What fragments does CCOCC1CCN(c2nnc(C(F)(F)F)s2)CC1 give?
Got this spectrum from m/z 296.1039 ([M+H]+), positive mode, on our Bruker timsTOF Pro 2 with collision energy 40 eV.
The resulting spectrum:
79.0544 8
81.0700 11
96.0057 4
123.0168 12
152.9733 5
169.9995 4
181.9999 100
183.9953 6
196.0155 37
208.0152 9
222.0307 8
250.0624 18
